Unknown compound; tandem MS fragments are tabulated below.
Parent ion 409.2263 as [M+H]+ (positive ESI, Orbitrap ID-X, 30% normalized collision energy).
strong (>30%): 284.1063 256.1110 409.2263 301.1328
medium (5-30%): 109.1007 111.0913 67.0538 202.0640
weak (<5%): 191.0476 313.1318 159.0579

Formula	C20H32N4O3S
Name	N-[2-(CYCLOHEX-1-EN-1-YL)ETHYL]-1-{[1-(PROPAN-2-YL)-1H-IMIDAZOL-4-YL]SULFONYL}PIPERIDINE-4-CARBOXAMIDE
Smiles	CC(C)n1cnc(S(=O)(=O)N2CCC(C(=O)NCCC3=CCCCC3)CC2)c1
